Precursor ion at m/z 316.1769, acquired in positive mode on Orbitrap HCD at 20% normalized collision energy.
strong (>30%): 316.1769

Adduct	[M+H]+
Neutral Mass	315.1695
Formula	C16H21N5O2
